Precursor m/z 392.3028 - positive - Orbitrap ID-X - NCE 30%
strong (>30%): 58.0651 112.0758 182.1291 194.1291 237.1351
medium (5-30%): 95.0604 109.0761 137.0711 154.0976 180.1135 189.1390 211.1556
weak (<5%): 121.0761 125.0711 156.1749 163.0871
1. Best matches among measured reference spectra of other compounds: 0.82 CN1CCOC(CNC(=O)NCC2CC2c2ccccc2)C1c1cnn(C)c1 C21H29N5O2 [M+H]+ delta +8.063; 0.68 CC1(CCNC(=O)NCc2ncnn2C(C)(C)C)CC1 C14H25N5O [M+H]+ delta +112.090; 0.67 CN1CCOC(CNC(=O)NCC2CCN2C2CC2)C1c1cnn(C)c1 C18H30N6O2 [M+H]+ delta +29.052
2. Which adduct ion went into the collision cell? [M+H]+
3. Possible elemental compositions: C21H37N5O2 (+2.0 ppm), C21H45NOS2 (+3.2 ppm), C16H38ClN9 (+4.2 ppm); 6 CHNOPSFCl formulas within 5 ppm
4. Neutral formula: C21H37N5O2
5. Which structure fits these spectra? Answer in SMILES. CCC1(CC)CCC(NC(=O)NCC2OCCN(C)C2c2cnn(C)c2)CC1
